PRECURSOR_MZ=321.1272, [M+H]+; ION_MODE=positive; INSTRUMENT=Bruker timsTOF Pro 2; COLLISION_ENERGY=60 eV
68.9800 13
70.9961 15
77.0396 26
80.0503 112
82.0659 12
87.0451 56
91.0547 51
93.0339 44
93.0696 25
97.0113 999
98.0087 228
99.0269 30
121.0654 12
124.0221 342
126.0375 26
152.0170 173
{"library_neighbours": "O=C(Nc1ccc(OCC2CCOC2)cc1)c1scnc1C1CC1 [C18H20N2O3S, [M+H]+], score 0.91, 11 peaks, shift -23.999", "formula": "C16H20N2O3S", "precursor_ion": "C16H21N2O3S+", "fragments": "152.0170 C7H6NOS+, 124.0221 C6H6NS+, 87.0451 C4H7O2+", "smiles": "COC(=O)C1C2CCC(C2)C1NC(=O)c1scnc1C1CC1", "name": "methyl 3-(4-cyclopropyl-1,3-thiazole-5-amido)bicyclo[2.2.1]heptane-2-carboxylate"}
